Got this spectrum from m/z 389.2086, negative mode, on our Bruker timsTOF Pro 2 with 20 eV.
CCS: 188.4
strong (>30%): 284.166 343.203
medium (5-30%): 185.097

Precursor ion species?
[M+HCOO]-
Which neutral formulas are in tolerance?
C20H28N2O3 (+1.2 ppm), C17H32ClF3O (+3.0 ppm), C15H28F4N2O2 (+5.0 ppm), C20H28F4 (-6.7 ppm); 26 CHNOPSFCl formulas within 10 ppm
Best-fit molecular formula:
C20H28N2O3
Compound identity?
2-{3-hydroxy-1-[1-(2-methylphenyl)cyclopentanecarbonyl]piperidin-3-yl}acetamide
Structure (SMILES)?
Cc1ccccc1C1(C(=O)N2CCCC(O)(CC(N)=O)C2)CCCC1
